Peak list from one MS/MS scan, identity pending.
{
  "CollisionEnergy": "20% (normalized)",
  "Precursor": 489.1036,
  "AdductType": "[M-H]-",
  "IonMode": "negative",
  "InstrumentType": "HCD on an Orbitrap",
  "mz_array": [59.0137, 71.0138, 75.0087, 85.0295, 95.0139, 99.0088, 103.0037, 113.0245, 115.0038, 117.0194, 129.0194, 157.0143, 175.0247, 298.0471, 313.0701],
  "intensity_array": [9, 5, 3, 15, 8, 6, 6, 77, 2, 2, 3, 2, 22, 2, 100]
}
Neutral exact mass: 490.1111. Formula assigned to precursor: C23H21O12-. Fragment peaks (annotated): 175.0247 C6H7O6-, 113.0245 C5H5O3-, 103.0037 C3H3O4-, 99.0088 C4H3O3-, 95.0139 C5H3O2-, 85.0295 C4H5O2-, 71.0138 C3H3O2-, 59.0137 C2H3O2-. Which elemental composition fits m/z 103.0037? C3H3O4-. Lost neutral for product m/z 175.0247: C17H14O6. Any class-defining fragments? 175.0247 = glucuronate minus water; 113.0245 = hexuronic-acid or hexose ring fragment; 59.0137 = acetate or sugar cross-ring ion. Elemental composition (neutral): C23H22O12. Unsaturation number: 13. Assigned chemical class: Flavonoid glycosides. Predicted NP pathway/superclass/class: Shikimates and Phenylpropanoids; Flavonoids. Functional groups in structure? carboxylic acid; phenol; alcohol; methoxy; glycoside; benzene ring. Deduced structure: COc1ccc(-c2cc(=O)c3c(O)c(OC)c(OC4OC(C(=O)O)C(O)C(O)C4O)cc3o2)cc1. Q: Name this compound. Comanthoside B.
